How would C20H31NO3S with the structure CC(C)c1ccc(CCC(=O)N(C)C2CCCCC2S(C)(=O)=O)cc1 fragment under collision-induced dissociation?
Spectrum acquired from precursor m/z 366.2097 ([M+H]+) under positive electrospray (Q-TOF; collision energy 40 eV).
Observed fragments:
81.070	0.044 (C6H9+)
105.071	0.045 (C8H9+)
112.113	0.282 (C7H14N+)
133.066	0.464 (C9H9O+)
133.103	0.065 (C10H13+)
147.118	0.029 (C11H15+)
192.106	1.000 (C8H18NO2S+)
194.103	0.063
CCS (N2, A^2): 187.0
